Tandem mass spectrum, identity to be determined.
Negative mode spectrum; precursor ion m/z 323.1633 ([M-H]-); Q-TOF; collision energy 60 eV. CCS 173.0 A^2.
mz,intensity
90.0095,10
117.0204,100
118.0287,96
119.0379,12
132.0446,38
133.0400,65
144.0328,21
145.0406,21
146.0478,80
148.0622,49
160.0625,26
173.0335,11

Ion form [M-H]-; neutral M computed as 323.1633 + 1.0073 = 324.1706.
There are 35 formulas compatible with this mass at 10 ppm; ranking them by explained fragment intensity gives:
C14H21FN6O2 -1.3 ppm, 100%
C17H20N6O +2.2 ppm, 100%
C16H24N2O5 +6.3 ppm, 100%
C14H24N6OS -8.2 ppm, 100%
C15H25N4O2P -2.9 ppm, 89%
Peak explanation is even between C17H20N6O and C16H24N2O5. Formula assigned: C17H20N6O (+2.2 ppm, RDBE 11).
Taking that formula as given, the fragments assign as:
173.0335 C7H3N5O-, loss of C10H16N
160.0625 C7H6N5-, loss of C10H13NO
148.0622 C6H6N5-, loss of C11H13NO
146.0478 C6H4N5-, loss of C11H15NO
144.0328 C6H2N5-, loss of C11H17NO
119.0379 C5H3N4-, loss of C12H16N2O
117.0204 C5HN4-, loss of C12H18N2O
Putative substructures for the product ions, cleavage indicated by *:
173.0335 *C(=O)CN(*)c1ncnc2nc[nH]c12
160.0625 *CN(C)c1ncnc2nc[nH]c12
148.0622 *N(C)c1ncnc2nc[nH]c12
146.0478 *N(C)c1ncnc2nc[nH]c12
Spectrum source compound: CC(CNC(=O)CN(C)c1ncnc2nc[nH]c12)c1ccccc1, C17H20N6O.
